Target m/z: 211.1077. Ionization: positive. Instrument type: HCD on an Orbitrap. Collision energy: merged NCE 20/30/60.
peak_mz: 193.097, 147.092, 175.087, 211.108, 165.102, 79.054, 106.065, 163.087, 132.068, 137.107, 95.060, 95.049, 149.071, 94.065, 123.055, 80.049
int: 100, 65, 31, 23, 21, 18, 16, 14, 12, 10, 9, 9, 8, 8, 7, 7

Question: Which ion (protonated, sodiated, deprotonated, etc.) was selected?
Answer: [M+H]+
Question: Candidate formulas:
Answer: C10H14N2O3 (-0.1 ppm), C8H16F2N2S (+0.9 ppm), C5H15ClN6O (+4.0 ppm)
Question: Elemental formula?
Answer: C10H14N2O3
Question: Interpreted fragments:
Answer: 193.097 C10H13N2O2+; 175.087 C10H11N2O+; 165.102 C9H13N2O+; 163.087 C9H11N2O+; 147.092 C9H11N2+; 137.107 C8H13N2+; 132.068 C8H8N2+; 106.065 C7H8N+
Question: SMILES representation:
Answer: Cn1cc(C(=O)O)c(C2CCOCC2)n1
